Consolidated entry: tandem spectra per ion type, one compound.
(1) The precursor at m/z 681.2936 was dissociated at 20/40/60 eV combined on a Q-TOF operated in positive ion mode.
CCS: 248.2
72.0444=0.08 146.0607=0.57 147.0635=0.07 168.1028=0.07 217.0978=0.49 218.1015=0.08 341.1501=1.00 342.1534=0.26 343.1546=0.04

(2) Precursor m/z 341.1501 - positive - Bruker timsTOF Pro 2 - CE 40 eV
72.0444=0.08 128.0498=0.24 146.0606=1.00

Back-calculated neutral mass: 340.1432 from 681.2936 as [2M+H]+; 340.1428 from 341.1501 as [M+H]+.
Formula: C19H20N2O4
Fragments: from the [M+H]+ precursor, 146.0606 C9H8NO+; 128.0498 C9H6N+; 72.0444 C3H6NO+
Name: N-[2-(4-methoxyphenoxy)ethyl]-2-oxo-1,2,3,4-tetrahydroquinoline-4-carboxamide
Smiles: COc1ccc(OCCNC(=O)C2CC(=O)Nc3ccccc32)cc1
